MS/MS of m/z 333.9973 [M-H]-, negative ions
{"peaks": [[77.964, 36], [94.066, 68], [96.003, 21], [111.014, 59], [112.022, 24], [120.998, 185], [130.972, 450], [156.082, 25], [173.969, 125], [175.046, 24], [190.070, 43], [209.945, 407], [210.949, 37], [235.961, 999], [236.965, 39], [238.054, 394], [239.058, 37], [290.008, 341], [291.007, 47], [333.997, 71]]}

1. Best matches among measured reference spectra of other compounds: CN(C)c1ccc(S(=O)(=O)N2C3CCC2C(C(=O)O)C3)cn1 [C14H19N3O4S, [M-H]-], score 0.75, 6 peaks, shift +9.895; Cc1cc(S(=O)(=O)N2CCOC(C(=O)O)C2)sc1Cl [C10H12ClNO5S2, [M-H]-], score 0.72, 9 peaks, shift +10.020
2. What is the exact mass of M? 335.0053
3. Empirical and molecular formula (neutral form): C12H14ClNO4S2
4. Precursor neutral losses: CO2 (carbon dioxide) to 290.008
5. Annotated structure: Cc1cc(S(=O)(=O)N2C3CCC2C(C(=O)O)C3)sc1Cl
6. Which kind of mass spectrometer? Bruker timsTOF Pro 2
7. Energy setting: 40 eV
8. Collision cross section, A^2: 167.9
